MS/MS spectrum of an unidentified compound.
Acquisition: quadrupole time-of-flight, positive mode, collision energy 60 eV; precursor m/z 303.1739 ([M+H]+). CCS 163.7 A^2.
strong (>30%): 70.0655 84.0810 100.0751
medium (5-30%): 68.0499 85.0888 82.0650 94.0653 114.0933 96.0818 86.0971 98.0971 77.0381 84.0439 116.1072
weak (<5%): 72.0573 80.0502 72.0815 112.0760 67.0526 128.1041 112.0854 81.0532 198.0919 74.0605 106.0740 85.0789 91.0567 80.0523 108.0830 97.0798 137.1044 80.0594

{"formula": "C14H26N2O3S", "groups": "sulfonamide; morpholine", "smiles": "CC1CN(S(=O)(=O)N(CC2CC2)CC2CC2)C(C)CO1"}
